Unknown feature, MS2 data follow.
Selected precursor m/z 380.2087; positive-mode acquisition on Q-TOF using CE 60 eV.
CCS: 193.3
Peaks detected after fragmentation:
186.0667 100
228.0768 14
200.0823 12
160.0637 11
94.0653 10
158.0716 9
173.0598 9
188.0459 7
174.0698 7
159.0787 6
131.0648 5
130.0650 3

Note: [M+H]+ assumed; M = 380.2087 - 1.0073 = 379.2014 Da.
Entry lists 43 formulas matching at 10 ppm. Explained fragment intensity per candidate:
C21H25N5O2 +1.6 ppm, 97%
C16H26ClN9 +3.8 ppm, 94%
C19H24F3N5 +8.0 ppm, 93%
Fragment-based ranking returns C21H25N5O2; error = +1.6 ppm, RDBE = 12.
Candidate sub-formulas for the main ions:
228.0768 C12H10N3O2+, loss of C9H16N2
200.0823 C11H10N3O+, loss of C10H16N2O
186.0667 C10H8N3O+, loss of C11H18N2O
158.0716 C9H8N3+, loss of C12H18N2O2
Explained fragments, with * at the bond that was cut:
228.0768 *C(=O)CCc1c(C)nc2c(C(*)=O)cnn2c1C
186.0667 *Cc1c(C)nc2c(C(*)=O)cnn2c1C
158.0716 *Cc1c(C)nc2c(*)cnn2c1C
The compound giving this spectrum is 6-{2-[(2-ethyl-6-methylphenyl)carbamoyl]ethyl}-5,7-dimethylpyrazolo[1,5-a]pyrimidine-3-carboxamide, C21H25N5O2, SMILES CCc1cccc(C)c1NC(=O)CCc1c(C)nc2c(C(N)=O)cnn2c1C.
